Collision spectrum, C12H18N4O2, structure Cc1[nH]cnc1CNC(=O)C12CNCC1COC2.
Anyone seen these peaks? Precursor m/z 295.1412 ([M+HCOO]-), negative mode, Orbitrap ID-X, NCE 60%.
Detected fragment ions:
(155.0829, 100) C7H11N2O2-|(41.9983, 92) CNO-|(125.0722, 50) C6H9N2O-|(44.9980, 45)|(81.0457, 16) C4H5N2-|(96.0455, 5) C5H6NO-|(112.0405, 3) C5H6NO2-|(137.0724, 3) C7H9N2O-
